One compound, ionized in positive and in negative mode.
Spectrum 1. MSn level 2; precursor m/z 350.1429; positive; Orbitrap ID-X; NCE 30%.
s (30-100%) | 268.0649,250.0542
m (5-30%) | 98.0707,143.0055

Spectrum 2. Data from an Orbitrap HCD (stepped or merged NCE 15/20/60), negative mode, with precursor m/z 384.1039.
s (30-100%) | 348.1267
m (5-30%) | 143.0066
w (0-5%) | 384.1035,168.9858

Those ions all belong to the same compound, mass 349.1356 from 350.1429 as [M+H]+; 349.1345 from 384.1039 as [M+Cl]-.
Question: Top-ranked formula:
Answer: C18H21ClFN3O
Question: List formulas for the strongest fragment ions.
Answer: from the [M+Cl]- precursor, 348.1267 C18H20ClFN3O-; 143.0066 C7H5ClF-
Question: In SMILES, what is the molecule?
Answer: Cc1cc(NC(=O)Cc2ccc(F)c(Cl)c2)n(C2CCCCC2)n1
